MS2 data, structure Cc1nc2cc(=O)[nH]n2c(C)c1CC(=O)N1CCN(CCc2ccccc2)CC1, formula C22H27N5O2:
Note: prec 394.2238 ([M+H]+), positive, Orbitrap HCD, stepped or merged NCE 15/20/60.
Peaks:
79.054, int 6 = C6H7+ | 94.065, int 4 = C6H8N+ | 95.049, int 2 = C6H7O+ | 97.076, int 2 = C5H9N2+ | 99.091, int 3 = C5H11N2+ | 103.054, int 3 = C8H7+ | 105.070, int 62 = C8H9+ | 121.076, int 7 = C7H9N2+ | 126.066, int 3 | 148.087, int 20 = C8H10N3+ | 176.082, int 100 = C9H10N3O+ | 178.097, int 10 = C9H12N3O+ | 188.082, int 3 = C10H10N3O+ | 191.154, int 5 = C12H19N2+ | 204.077, int 13 = C10H10N3O2+ | 204.125, int 3 | 206.092, int 23 = C10H12N3O2+ | 269.165, int 8 | 295.181, int 51 | 394.223, int 74 = C22H28N5O2+
